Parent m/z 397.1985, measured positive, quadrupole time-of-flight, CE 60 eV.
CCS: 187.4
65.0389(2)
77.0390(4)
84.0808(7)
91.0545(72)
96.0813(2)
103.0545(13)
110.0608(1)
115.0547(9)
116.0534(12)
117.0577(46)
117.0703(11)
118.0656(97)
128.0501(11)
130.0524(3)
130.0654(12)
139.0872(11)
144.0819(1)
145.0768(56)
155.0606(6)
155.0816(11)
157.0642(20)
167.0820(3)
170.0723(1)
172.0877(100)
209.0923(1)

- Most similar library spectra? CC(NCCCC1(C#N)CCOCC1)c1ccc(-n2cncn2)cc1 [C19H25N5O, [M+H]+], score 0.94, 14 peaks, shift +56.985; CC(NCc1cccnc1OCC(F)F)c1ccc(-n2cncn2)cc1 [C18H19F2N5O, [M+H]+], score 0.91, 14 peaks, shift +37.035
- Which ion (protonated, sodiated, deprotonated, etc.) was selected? [M+H]+
- Which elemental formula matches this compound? C20H24N6O3
- Rings/DBs: 12
- Structure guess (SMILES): CC(NC(=O)CCN1C(=O)NC2(CCCC2)C1=O)c1ccc(-n2cncn2)cc1
